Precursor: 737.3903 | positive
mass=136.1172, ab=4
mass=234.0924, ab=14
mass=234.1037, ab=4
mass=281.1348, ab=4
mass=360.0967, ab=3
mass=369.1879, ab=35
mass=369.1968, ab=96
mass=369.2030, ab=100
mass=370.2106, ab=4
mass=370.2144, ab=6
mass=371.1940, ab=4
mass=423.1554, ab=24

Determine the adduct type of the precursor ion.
[2M+H]+
Elemental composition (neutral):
C22H25FN2O2
Formula, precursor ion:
C44H51F2N4O4+
Fragment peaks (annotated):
369.1968 C22H26FN2O2+; 234.0924 C13H13FNO2+
What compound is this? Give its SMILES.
Cc1cc(C)c(NC(=O)CNC(=O)C2(c3cccc(F)c3)CCC2)c(C)c1
Exam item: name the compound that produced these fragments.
2-{[1-(3-fluorophenyl)cyclobutyl]formamido}-N-(2,4,6-trimethylphenyl)acetamide
Instrument:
Bruker timsTOF Pro 2
CE:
20 eV
Collision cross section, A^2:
264.6
